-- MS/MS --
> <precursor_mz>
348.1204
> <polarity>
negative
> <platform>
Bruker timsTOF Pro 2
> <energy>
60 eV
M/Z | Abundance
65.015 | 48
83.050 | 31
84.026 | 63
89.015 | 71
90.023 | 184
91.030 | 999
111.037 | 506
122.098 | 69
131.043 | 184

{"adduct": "[M-H]-", "formula": "C14H21F2N3O3S", "groups": "sulfonamide; pyrazole", "smiles": "O=S(=O)(NC1CCOC2(CCCC2)C1)c1cnn(CC(F)F)c1"}
